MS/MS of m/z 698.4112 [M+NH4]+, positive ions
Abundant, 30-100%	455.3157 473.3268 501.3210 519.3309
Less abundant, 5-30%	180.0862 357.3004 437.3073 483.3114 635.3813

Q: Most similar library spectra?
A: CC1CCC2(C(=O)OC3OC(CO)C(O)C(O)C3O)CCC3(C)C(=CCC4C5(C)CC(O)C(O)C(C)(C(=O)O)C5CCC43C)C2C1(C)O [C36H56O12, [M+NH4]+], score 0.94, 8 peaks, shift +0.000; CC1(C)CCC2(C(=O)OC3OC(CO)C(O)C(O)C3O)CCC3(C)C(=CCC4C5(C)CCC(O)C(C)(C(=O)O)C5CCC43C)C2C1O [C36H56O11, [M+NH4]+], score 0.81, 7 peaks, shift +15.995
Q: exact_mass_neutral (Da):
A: 680.3772
Q: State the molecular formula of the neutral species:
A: C36H56O12
Q: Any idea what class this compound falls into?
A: Prenol lipids / Triterpenoids
Q: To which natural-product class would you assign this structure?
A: Terpenoids / Triterpenoids / Oleanane triterpenoids
Q: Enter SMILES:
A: CC1(C)CCC2(C(=O)OC3OC(CO)C(O)C(O)C3O)CCC3(C)C(=CCC4C5(C)CC(O)C(O)C(C)(C(=O)O)C5CCC43C)C2C1O
Q: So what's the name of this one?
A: Bartogenic acid 28-O-b-D-glucopyranosyl
Q: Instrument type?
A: Orbitrap ID-X
Q: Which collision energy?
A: NCE 15%
